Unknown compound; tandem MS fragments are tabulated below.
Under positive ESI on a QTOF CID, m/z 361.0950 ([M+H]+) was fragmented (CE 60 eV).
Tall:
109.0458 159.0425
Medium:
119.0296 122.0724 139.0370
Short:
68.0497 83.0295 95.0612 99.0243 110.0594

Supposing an [M+H]+ ion, M works out to 361.0950 - 1.0073 = 360.0877 Da.
Considering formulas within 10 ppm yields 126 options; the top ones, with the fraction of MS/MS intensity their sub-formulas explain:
C17H17FN4S2 -0.4 ppm, 100%
C13H14F2N4O6 -1.2 ppm, 100%
C12H9F5N8 +1.9 ppm, 100%
C14H15F3N4O2S +2.6 ppm, 100%
Fragment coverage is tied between C14H15F3N4O2S and C12H9F5N8; the assignment is C14H15F3N4O2S (+2.6 ppm, RDBE 8).
Key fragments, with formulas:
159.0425 C8H6F3+, loss of C6H10N4O2S
119.0296 C8H4F+, loss of C6H12F2N4O2S
For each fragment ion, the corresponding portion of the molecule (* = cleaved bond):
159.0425 *Cc1ccccc1C(F)(F)F
Answer: N-{5H,6H,7H,8H-[1,2,4]triazolo[1,5-a]pyridin-8-yl}-1-[2-(trifluoromethyl)phenyl]methanesulfonamide; C14H15F3N4O2S; O=S(=O)(Cc1ccccc1C(F)(F)F)NC1CCCn2ncnc21
WARNING: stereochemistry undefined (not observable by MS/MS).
